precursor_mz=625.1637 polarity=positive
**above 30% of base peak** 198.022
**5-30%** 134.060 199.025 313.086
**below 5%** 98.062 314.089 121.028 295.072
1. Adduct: [2M+H]+
2. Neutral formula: C13H16N2O5S
3. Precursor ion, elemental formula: C26H33N4O10S2+
4. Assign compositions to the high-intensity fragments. 198.022 C8H8NO3S+, 134.060 C8H8NO+
5. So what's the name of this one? 1-[4-(methylsulfamoyl)benzoyl]pyrrolidine-3-carboxylic acid
6. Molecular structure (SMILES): CNS(=O)(=O)c1ccc(C(=O)N2CCC(C(=O)O)C2)cc1
7. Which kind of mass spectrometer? Bruker timsTOF Pro 2
8. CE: 60 eV
9. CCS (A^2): 229.0
